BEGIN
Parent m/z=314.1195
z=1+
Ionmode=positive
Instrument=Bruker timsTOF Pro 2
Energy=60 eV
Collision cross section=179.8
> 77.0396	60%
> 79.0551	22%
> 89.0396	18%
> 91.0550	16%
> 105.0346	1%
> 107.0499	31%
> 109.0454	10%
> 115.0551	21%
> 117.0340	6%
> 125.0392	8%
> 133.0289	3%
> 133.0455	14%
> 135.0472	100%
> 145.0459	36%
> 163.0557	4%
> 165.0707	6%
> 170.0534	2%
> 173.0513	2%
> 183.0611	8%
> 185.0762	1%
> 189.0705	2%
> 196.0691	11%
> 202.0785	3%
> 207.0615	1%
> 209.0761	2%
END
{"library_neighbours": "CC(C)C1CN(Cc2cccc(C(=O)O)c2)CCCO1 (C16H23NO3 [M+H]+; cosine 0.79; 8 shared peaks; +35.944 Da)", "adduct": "[M+H]+", "neutral_mass": "313.1114", "candidate_formulas": "C9H19N3O9 (+0.3 ppm), C18H16FNO3 (+2.6 ppm), C11H24NO5PS (+3.0 ppm), C13H16F5NO2 (+6.7 ppm); 42 CHNOPSFCl formulas within 10 ppm", "formula": "C18H16FNO3", "diagnostic_ions": "109.0454 = fluorobenzyl", "smiles": "O=C(O)c1cccc(CNC(=O)C2CC2c2ccc(F)cc2)c1", "name": "3-({[2-(4-fluorophenyl)cyclopropyl]formamido}methyl)benzoic acid"}
